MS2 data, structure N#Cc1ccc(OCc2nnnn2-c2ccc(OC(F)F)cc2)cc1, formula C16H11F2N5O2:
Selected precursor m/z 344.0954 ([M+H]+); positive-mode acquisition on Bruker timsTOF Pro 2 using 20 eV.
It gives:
mz,intensity,formula
104.049,2,C7H6N+
120.045,13,C7H6NO+
132.046,21,
147.056,10,
197.053,28,
198.061,100,
301.077,7,
Ion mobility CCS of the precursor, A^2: 185.2
